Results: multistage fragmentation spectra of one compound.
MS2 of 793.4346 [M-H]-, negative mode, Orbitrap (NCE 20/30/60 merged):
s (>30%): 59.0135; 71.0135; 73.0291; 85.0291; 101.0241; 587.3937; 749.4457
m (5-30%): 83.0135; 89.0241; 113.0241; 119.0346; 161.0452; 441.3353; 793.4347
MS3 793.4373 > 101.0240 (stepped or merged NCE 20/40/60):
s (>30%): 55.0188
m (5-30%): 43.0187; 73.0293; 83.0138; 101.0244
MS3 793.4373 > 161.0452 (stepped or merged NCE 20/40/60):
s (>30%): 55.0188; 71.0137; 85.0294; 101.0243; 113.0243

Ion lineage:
C42H65O14- -(C38H60O11)-> C4H5O3-
C42H65O14- -(C36H56O9)-> C6H9O5-
- Which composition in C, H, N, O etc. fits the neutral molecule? C42H66O14
- What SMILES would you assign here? OC1C(O)C(CO)OC(OC2C(C)OC(OC3CCC4(C)C(CCC5(C)C4CC=C4C6C(C)C(C)CCC6(C(=O)O)CCC45C(=O)O)C3(C)C)C(O)C2O)C1O
- What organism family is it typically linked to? Rubiaceae
